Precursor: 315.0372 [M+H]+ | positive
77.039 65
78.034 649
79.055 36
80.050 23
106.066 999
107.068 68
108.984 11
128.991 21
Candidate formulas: C13H12ClFN2O2S (+2.3 ppm), C14H4F6N2 (+6.5 ppm), C14H13ClFO3P (+7.8 ppm), C11H16Cl2O6 (-7.9 ppm), C9H8FN6O4P (-9.4 ppm); 90 CHNOPSFCl formulas within 10 ppm. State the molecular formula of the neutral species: C13H12ClFN2O2S. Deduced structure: CC(NS(=O)(=O)c1cccc(Cl)c1F)c1ccccn1. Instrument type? Bruker timsTOF Pro 2. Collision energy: 60 eV. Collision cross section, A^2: 163.0.
